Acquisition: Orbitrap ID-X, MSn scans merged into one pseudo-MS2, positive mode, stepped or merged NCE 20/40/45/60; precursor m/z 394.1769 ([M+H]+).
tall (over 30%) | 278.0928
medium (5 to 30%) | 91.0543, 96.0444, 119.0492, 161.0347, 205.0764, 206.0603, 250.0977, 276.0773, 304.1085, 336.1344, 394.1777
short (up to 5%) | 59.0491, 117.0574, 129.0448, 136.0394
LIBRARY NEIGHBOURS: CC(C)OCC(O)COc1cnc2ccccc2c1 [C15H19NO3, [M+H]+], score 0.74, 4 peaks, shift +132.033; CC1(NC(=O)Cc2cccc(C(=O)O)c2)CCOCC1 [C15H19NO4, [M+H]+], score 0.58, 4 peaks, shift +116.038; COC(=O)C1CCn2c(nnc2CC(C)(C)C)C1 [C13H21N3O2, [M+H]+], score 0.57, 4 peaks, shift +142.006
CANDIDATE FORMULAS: C19H24FN3O5 (-1.0 ppm), C22H23N3O4 (+2.0 ppm), C14H28ClN7O2S (-4.4 ppm), C22H23F4NO (-5.0 ppm); 46 CHNOPSFCl formulas within 5 ppm
FORMULA: C22H23N3O4
CLASS: Organoheterocyclic compounds > Diazanaphthalenes > Benzodiazines
NAME: Erlotinib
SMILES: C#Cc1cccc(Nc2ncnc3cc(OCCOC)c(OCCOC)cc23)c1
